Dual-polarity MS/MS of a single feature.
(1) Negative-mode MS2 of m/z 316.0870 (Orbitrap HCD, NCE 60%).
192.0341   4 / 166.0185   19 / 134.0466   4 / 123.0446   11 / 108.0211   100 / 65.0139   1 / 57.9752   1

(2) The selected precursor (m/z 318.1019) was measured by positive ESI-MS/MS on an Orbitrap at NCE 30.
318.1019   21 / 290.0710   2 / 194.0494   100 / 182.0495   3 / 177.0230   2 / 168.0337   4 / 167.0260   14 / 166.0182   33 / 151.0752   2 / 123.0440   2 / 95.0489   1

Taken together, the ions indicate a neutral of 317.0943 from 316.0870 as [M-H]-; 317.0946 from 318.1019 as [M+H]+.
Q: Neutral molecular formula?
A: C14H15N5O2S
Q: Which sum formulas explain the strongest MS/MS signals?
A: from the [M+H]+ precursor, 194.0494 C7H8N5S+; 182.0495 C6H8N5S+; 168.0337 C5H6N5S+; 167.0260 C5H5N5S+; 166.0182 C5H4N5S+
Q: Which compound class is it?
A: Imidazopyrimidines
Q: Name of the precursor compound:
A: 8-{[2-(2-methoxyphenoxy)ethyl]thio}-9H-purin-6-amine
Q: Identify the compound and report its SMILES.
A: COc1ccccc1OCCSc1nc2ncnc(N)c2[nH]1
